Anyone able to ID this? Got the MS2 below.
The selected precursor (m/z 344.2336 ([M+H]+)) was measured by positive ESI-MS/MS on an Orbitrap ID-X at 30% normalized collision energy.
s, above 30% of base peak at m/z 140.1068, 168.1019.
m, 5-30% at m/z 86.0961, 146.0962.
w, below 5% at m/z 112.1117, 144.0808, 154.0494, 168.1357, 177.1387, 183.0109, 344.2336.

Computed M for [M+H]+: 344.2336 - 1.0073 = 343.2263
13 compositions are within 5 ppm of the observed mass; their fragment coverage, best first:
C20H29N3O2 +1.0 ppm, 98%
C17H30FN3O3 -2.3 ppm, 91%
C18H34NO3P -3.8 ppm, 90%
C19H34ClNO2 -4.3 ppm, 89%
Scoring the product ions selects C20H29N3O2 (mass error +1.0 ppm, RDBE 8).
Given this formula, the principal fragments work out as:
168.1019 C9H14NO2+, loss of C11H16N2
146.0962 C10H12N+, loss of C10H18N2O2
140.1068 C8H14NO+, loss of C12H16N2O
86.0961 C5H12N+, loss of C15H18N2O2
What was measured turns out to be O=C1CCCCCCN1CC(=O)N1CCCCCC1c1ccncc1, i.e. C20H29N3O2.
Any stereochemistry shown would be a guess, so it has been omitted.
